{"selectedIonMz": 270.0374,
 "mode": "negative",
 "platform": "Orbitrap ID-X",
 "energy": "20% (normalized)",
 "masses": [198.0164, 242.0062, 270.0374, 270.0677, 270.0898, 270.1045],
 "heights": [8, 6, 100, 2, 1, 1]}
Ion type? [M-H]-
Neutral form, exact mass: 271.0456
Formula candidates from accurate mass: C7H9ClF3N5O (-0.4 ppm), C9H15ClFNO3S (+0.6 ppm), C10H10F5NS (-2.7 ppm), C18H9NS (-3.3 ppm), C12H8F3NO3 (-3.5 ppm); 19 CHNOPSFCl formulas within 5 ppm
Suggest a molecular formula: C12H8F3NO3
Enter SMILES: CCOC(=O)c1c[nH]c2c(F)c(F)c(F)cc2c1=O
